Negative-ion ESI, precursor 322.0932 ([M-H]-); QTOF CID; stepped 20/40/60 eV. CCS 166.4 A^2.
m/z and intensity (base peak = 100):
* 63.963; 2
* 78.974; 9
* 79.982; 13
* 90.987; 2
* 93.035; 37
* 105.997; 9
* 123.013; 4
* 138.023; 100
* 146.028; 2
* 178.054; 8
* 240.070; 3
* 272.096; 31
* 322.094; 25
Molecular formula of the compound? C13H19F2NO4S. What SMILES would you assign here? N(C(CC)c1ccccc1OC(F)F)S(=O)(=O)CCOC.
